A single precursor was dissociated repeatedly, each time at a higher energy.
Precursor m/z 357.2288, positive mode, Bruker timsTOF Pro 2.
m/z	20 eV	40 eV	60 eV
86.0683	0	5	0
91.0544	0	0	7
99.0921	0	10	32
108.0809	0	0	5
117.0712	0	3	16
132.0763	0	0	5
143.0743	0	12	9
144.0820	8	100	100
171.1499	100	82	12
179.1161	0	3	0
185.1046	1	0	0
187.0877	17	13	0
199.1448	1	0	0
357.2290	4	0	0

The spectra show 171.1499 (C9H19N2O+) as the strongest signal at low energy, with 144.0820 (C10H10N+) taking its place at high energy.
adduct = [M+H]+
formula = C20H28N4O2
smiles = O=C(NCCc1cc2ccccc2[nH]1)N1CCN(C2CCOCC2)CC1
name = N-[2-(1H-indol-2-yl)ethyl]-4-(oxan-4-yl)piperazine-1-carboxamide
